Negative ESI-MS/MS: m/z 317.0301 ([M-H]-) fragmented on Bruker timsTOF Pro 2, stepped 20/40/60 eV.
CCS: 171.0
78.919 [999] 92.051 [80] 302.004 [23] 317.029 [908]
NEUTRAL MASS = 318.0368
FORMULA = C15H15BrN2O
FRAGMENTS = 92.051 C6H6N-, 78.919 Br-
SMILES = Cc1ccc(C(=O)NC(C)c2cccc(Br)c2)cn1
